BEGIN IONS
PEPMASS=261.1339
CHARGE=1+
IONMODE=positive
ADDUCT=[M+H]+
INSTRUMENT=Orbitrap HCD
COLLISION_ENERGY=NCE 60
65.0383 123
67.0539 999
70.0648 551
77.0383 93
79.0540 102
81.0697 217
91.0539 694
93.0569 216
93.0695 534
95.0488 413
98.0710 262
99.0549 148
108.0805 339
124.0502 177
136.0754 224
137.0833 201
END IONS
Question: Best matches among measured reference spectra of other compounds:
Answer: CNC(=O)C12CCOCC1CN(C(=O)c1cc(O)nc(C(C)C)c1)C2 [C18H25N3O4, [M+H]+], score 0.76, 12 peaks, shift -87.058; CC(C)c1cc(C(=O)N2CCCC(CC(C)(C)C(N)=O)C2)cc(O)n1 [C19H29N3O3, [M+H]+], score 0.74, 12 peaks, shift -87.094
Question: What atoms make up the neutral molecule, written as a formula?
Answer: C13H16N4O2
Question: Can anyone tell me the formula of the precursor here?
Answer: C13H17N4O2+
Question: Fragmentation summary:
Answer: 136.0754 C8H10NO+, 108.0805 C7H10N+, 98.0710 C4H8N3+
Question: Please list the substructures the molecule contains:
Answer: amide; pyridine; pyrazole
Question: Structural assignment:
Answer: CC(C)c1cc(C(=O)Nc2ccnn2C)cc(=O)[nH]1
